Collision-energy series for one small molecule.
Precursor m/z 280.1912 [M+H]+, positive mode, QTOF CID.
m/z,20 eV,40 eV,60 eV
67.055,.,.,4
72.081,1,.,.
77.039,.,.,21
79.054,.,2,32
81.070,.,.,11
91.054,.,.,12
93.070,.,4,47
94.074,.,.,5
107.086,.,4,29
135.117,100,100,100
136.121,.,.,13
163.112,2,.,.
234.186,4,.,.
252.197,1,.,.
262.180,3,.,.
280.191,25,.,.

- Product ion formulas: 135.117 C10H15+, 107.086 C8H11+, 93.070 C7H9+, 81.070 C6H9+, 79.054 C6H7+
- Formula: C16H25NO3
- Suggested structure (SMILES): CC(C)C(NC(=O)C12CC3CC(CC(C3)C1)C2)C(=O)O
- Name: 2-[(adamantan-1-yl)formamido]-3-methylbutanoic acid
